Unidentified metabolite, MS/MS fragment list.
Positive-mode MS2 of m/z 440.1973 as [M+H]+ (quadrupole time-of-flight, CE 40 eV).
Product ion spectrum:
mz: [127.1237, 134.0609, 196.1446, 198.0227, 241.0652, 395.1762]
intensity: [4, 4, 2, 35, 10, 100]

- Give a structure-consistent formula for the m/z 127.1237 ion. C7H15N2+
- Can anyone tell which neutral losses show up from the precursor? CH3NO (formamide (or NH3 + CO)) to 395.1762
- Give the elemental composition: C19H29N5O5S
- Functional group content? amide, tertiary amine, sulfonamide, benzene ring, piperazine
- Structure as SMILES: C(=O)(CN(C)S(=O)(=O)c1ccc(NC(C)=O)cc1)N1CCN(C(C)(C)C(N)=O)CC1
